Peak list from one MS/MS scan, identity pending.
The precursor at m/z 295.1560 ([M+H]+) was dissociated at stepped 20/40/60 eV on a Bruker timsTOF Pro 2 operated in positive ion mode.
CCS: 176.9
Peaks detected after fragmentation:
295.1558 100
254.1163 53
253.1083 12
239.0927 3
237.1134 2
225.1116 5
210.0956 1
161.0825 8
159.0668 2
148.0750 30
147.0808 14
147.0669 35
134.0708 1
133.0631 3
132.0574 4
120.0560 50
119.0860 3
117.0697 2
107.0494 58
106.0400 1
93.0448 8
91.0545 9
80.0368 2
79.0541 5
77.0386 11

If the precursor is [M+H]+, then M = 295.1560 - 1.0073 = 294.1487 Da.
Within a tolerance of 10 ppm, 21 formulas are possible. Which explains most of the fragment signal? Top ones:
C14H19FN4O2 -1.6 ppm, 67%
C17H18N4O +2.3 ppm, 88%
C14H22N4OS -9.2 ppm, 67%
Most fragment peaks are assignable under C17H18N4O, so it is kept (+2.3 ppm, RDBE 11).
Proposed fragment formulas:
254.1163 C14H14N4O+, loss of C3H5
147.0808 C10H11O+, loss of C7H8N4
147.0669 C7H7N4+, loss of C10H12O
120.0560 C6H6N3+, loss of C11H13NO
107.0494 C7H7O+, loss of C10H12N4
Which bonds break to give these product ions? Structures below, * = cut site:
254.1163 *Oc1cccc(CNc2cnc3[nH]nc(C)c3c2)c1
147.0808 *Cc1cccc(OCC=C)c1
147.0669 *Nc1cnc2[nH]nc(C)c2c1
120.0560 *c1cnc2[nH]nc(*)c2c1
Compound: 3-methyl-N-{[3-(prop-2-en-1-yloxy)phenyl]methyl}-1H-pyrazolo[3,4-b]pyridin-5-amine. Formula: C17H18N4O. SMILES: C=CCOc1cccc(CNc2cnc3[nH]nc(C)c3c2)c1.
